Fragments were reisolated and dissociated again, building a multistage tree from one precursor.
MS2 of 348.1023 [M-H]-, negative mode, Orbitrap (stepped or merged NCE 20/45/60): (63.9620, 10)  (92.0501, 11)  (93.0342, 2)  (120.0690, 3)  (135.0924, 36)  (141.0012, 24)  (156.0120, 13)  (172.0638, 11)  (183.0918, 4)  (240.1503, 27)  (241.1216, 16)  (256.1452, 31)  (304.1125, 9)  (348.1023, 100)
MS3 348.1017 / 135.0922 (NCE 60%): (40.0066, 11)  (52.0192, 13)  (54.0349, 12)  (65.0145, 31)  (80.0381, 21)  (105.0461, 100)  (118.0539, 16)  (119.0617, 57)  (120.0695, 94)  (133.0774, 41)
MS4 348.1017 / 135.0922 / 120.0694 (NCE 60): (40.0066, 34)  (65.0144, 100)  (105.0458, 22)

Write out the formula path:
C16H18N3O4S-, minus C8H7NO4S gives C8H11N2-, minus CH3 gives C7H8N2-
formula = C16H19N3O4S
smiles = Cc1[nH]c(C2CCN(S(=O)(=O)c3ccccc3)CC2)nc1C(=O)O
